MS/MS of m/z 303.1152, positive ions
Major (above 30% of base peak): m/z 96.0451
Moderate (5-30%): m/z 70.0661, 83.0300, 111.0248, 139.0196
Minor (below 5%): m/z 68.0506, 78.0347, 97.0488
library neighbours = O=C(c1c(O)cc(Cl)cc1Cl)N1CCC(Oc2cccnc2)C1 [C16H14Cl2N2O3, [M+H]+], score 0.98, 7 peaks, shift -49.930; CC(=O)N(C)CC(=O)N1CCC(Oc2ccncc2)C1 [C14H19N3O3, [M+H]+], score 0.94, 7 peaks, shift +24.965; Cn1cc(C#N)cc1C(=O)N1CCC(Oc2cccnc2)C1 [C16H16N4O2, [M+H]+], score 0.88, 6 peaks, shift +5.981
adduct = [M+H]+
neutral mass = 302.1067
formula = C16H15FN2O3
precursor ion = C16H16FN2O3+
fragments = 139.0196 C7H4FO2+; 111.0248 C6H4FO+; 83.0300 C5H4F+; 70.0661 C4H8N+; 68.0506 C4H6N+
diagnostic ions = 70.0661 = pyrrolinium (proline/pyrrolidine immonium)
smiles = O=C(c1ccc(F)cc1O)N1CCC(Oc2cccnc2)C1
instrument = Bruker timsTOF Pro 2
collision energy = 60 eV
ccs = 165.1
